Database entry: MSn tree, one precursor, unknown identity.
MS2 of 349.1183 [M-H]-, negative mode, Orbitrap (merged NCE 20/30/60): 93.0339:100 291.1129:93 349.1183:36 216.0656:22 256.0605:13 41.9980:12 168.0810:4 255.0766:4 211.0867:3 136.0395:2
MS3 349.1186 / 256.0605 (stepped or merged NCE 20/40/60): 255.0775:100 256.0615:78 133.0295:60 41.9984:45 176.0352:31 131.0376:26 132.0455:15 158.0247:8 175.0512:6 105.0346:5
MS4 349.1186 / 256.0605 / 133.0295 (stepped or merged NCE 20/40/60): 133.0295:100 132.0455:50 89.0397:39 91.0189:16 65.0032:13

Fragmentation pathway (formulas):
C20H17N2O4-, minus C6H7N gives C14H10NO4-, minus C6H5NO2 gives C8H5O2-
formula: C20H18N2O4
smiles: O=C(COc1ccccc1)Nc1cccc(C(=O)NCc2ccco2)c1
name: N-(2-furylmethyl)-3-[(phenoxyacetyl)amino]benzamide
